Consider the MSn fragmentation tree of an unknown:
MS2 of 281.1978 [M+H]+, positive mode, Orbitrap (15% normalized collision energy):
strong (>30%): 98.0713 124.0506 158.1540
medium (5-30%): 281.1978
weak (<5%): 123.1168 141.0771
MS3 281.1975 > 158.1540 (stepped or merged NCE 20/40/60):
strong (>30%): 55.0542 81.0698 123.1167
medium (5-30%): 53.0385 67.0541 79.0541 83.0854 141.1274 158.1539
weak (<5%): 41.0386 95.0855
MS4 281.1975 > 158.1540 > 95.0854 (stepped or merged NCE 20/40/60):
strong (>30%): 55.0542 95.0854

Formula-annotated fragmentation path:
C14H25N4O2+ -(C5H5N3O)-> C9H20NO+ -(C2H9NO)-> C7H11+
{"formula": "C14H24N4O2", "name": "1-(2-cyclohexyl-1-hydroxypropan-2-yl)-3-(1-methyl-1H-pyrazol-5-yl)urea", "smiles": "CC(CO)(NC(=O)Nc1ccnn1C)C1CCCCC1"}
